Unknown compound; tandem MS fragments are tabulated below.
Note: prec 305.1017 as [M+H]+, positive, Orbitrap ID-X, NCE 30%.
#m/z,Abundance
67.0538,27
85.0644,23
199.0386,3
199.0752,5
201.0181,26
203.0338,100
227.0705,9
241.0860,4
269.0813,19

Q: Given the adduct [M+H]+, what is the neutral mass? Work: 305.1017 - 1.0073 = 304.0944 Da.
At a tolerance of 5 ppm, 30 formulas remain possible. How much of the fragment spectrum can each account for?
C16H16O6 -0.9 ppm, 91%
C10H17N4O5P +2.5 ppm, 88%
C8H19F2N4O2PS +3.2 ppm, 89%
C9H13FN6O5 +4.2 ppm, 89%
m/z 241.0860 is explained by C16H16O6 as C15H13O3+; no subformula of C9H13FN6O5 matches it.
Highest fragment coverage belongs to C16H16O6, which deviates by -0.9 ppm and has RDBE 9.
Fragment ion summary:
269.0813 C16H13O4+, loss of two waters (H4O2)
203.0338 C11H7O4+, loss of C5H10O2
201.0181 C11H5O4+, loss of C5H12O2
85.0644 C5H9O+, loss of C11H8O5
67.0538 C5H7+, loss of C11H10O6
Fragment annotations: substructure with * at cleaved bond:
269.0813 *C(COc1c2occc2cc2ccc(=O)oc12)C(*)(C)C
203.0338 *Oc1c2occc2cc2ccc(=O)oc12
201.0181 *Oc1c2occc2cc2ccc(=O)oc12
The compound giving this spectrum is Heraclenol, C16H16O6, SMILES CC(C)(O)C(O)COc1c2occc2cc2ccc(=O)oc12.
NP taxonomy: Shikimates and Phenylpropanoids; Coumarins; Furocoumarins
Where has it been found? Skimmia laureola, Rhadinothamnus rudis, Metrodorea flavida and others
